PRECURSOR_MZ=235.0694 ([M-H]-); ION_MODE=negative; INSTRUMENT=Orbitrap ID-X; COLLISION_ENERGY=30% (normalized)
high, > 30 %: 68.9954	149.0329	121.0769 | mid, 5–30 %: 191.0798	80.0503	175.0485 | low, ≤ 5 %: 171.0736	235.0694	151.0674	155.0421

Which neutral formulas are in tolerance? C7H16N4OS2 (+0.5 ppm), C12H10F2N2O (+2.4 ppm), C9H11F3N2O2 (-2.5 ppm); 6 CHNOPSFCl formulas within 5 ppm. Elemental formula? C9H11F3N2O2. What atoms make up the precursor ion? C9H10F3N2O2-. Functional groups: carboxylic acid, pyrazole, trifluoromethyl. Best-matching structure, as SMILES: Cc1cn(C(C)(C)C(=O)O)nc1C(F)(F)F.
